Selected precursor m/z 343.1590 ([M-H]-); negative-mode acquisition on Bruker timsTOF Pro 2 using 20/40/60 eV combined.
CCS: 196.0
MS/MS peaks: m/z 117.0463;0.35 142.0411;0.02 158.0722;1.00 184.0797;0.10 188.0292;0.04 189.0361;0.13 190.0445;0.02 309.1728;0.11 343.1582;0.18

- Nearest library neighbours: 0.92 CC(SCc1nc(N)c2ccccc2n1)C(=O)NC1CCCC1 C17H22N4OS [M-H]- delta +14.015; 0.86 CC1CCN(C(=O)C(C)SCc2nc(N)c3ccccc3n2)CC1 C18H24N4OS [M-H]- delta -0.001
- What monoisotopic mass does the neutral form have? 344.1671
- Possible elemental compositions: C18H24N4OS (-2.3 ppm), C15H22F6N2 (-7.1 ppm), C11H18F2N10O (+8.6 ppm); 53 CHNOPSFCl formulas within 10 ppm
- What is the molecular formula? C18H24N4OS
- Best-matching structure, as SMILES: CC(SCc1nc(N)c2ccccc2n1)C(=O)NC1CCCCC1
- Give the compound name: 2-{[(4-aminoquinazolin-2-yl)methyl]sulfanyl}-N-cyclohexylpropanamide
